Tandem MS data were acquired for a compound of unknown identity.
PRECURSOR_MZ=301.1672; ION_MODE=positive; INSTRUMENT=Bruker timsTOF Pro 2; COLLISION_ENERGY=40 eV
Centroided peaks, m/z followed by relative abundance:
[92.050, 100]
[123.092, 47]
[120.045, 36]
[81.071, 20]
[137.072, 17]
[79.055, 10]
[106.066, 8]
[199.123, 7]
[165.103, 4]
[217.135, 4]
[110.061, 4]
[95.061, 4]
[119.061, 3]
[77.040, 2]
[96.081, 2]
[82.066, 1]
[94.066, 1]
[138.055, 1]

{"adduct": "[M+H]+", "formula": "C16H20N4O2", "smiles": "c1ccc(C)nc1C(=O)NC1(c2noc(C)n2)CCCCC1"}
